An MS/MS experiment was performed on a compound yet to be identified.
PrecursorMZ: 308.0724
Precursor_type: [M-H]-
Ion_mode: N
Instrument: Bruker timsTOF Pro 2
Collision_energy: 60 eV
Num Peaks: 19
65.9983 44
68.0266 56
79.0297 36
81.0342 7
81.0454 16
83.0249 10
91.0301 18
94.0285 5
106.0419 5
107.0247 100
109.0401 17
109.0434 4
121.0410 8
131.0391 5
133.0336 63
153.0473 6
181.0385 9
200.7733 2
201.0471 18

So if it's [M-H]-, the molecule itself is 308.0724 + 1.0073 = 309.0797 Da.
Accurate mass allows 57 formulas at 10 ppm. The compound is C13H13ClFN5O (+1.3 ppm, 9 rings plus double bonds).
Fragment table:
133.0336 C8H4FN-, loss of C5H8ClN4O
109.0401 C5H5N2O-, loss of C8H7ClFN3
91.0301 C5H3N2-, loss of C8H9ClFN3O
81.0454 C4H5N2-, loss of C9H7ClFN3O
79.0297 C4H3N2-, loss of C9H9ClFN3O
68.0266 C2H2N3-, loss of C11H10ClFN2O
65.9983 C3NO-, loss of C10H12ClFN4
Which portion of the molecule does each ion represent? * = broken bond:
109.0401 *C(=O)NC1CNCC1*
81.0454 *NC1CNCC1*
68.0266 *n1ccnn1
Candidate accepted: c1cn(C2CNCC2NC(=O)c2ccc(F)cc2Cl)nn1, C13H13ClFN5O.
